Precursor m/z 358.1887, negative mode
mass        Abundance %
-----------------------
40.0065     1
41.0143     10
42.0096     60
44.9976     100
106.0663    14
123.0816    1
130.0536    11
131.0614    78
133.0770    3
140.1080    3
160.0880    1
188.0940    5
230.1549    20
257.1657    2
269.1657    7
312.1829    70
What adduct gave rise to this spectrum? [M+HCOO]-. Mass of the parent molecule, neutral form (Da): 313.1903. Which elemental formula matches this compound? C17H23N5O. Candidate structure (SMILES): Cc1ccc(-n2nnnc2CNC(=O)CCC2CCCC2)cc1. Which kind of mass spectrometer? Orbitrap ID-X, MSn scans merged into one pseudo-MS2. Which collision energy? merged NCE 15/20/40/60.
